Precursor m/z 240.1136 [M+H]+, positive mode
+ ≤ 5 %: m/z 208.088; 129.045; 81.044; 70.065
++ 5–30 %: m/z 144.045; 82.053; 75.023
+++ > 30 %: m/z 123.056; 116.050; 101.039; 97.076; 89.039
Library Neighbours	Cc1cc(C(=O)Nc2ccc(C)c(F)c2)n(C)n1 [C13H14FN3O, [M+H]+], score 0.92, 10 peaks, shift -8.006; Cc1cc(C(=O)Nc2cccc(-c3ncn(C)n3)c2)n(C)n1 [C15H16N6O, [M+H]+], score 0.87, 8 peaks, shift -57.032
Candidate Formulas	C14H13N3O (+1.9 ppm), C8H15F2N3O3 (-7.6 ppm), C9H19FNO3P (-9.8 ppm); 10 CHNOPSFCl formulas within 10 ppm
Formula	C14H13N3O
Precursor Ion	C14H14N3O+
Fragments	208.088 C13H10N3+, 144.045 C9H6NO+, 123.056 C6H7N2O+, 116.050 C8H6N+, 101.039 C8H5+, 97.076 C5H9N2+, 82.053 C4H6N2+, 75.023 C6H3+
Smiles	C#Cc1cccc(NC(=O)c2cc(C)nn2C)c1
Instrument	Bruker timsTOF Pro 2
Collision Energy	40 eV
Ccs	160.8
